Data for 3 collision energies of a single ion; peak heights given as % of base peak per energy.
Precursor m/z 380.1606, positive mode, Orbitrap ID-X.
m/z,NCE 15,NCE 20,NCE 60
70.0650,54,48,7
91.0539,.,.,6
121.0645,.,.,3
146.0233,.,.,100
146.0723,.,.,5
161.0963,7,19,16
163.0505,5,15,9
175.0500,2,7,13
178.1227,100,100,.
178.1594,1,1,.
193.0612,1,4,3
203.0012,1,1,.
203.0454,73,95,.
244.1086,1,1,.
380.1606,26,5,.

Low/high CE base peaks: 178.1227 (C11H16NO+) / 146.0233 (C8H4NO2+).
- Which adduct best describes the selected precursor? [M+H]+
- Empirical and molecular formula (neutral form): C21H21N3O4
- Connectivity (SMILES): COc1ccc(C2CCCN2C(=O)Cn2c(=O)[nH]c3ccccc3c2=O)cc1
